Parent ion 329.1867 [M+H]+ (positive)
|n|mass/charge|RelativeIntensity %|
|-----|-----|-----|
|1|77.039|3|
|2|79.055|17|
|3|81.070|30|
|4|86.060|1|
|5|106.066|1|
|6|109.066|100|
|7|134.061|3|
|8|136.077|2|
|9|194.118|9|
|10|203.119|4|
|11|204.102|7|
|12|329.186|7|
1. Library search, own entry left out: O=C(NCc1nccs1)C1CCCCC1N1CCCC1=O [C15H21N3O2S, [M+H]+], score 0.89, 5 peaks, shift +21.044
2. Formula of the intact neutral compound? C19H24N2O3
3. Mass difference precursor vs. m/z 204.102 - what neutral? C7H11NO
4. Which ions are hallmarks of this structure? 77.039 = phenyl
5. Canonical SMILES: O=C(NCCCC(=O)N1CCOc2ccccc21)C1C2CCCC21
6. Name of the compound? N-[4-(3,4-dihydro-2H-1,4-benzoxazin-4-yl)-4-oxobutyl]bicyclo[3.1.0]hexane-6-carboxamide
7. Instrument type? Bruker timsTOF Pro 2
8. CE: 20/40/60 eV combined
9. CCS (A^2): 184.7
